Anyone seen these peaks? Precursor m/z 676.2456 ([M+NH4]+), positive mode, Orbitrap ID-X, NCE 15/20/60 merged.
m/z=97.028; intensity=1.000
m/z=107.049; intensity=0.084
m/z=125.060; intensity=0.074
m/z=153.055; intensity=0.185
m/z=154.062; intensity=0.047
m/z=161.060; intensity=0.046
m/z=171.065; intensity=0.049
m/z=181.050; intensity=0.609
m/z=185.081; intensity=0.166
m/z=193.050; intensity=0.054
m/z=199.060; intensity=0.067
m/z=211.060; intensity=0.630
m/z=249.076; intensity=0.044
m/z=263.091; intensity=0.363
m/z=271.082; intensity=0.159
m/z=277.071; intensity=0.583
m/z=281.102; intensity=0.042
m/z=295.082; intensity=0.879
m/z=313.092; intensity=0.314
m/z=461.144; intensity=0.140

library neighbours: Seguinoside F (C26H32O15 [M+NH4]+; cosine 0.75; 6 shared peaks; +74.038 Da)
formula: C29H38O17
fragments: 295.082 C14H15O7+, 211.060 C10H11O5+, 97.028 C5H5O2+
smiles: C1(O)C(O)C(COC2OCC(O)(COC(=O)c3cc(OC)c(O)c(OC)c3)C2O)OC(Oc2c(OC)cc(CO)cc2OC)C1O
